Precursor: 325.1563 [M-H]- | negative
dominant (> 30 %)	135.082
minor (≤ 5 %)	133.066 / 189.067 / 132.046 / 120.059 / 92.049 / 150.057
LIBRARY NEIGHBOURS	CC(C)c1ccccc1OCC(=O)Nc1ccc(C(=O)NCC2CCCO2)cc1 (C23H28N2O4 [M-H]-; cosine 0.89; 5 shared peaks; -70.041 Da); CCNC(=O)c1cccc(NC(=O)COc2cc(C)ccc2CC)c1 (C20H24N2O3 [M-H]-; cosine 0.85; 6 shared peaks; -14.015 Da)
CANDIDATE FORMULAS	C19H22N2O3 (+1.6 ppm), C16H26ClF3O (+3.5 ppm), C9H20F6N6 (-5.5 ppm), C14H28F2N2S2 (-8.0 ppm), C16H26N2O3S (-8.7 ppm); 39 CHNOPSFCl formulas within 10 ppm
FORMULA	C19H22N2O3
PRECURSOR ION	C19H21N2O3-
FRAGMENTS	189.067 C10H9N2O2-; 135.082 C9H11O-; 133.066 C9H9O-
NAME	N-methyl-3-[2-(2,3,6-trimethylphenoxy)acetamido]benzamide
SMILES	CNC(=O)c1cccc(NC(=O)COc2c(C)ccc(C)c2C)c1
INSTRUMENT	Bruker timsTOF Pro 2
COLLISION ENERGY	60 eV
CCS	185.4
